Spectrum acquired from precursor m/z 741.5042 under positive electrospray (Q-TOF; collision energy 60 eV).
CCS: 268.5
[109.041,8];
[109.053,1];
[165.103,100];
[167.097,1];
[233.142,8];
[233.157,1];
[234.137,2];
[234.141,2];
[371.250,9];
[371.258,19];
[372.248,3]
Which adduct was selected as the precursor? [2M+H]+. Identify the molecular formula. C20H30N6O. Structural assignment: CCC(C)n1ncc(C(=O)N2CCC(N(C)c3ccc(C)nn3)CC2)c1C.
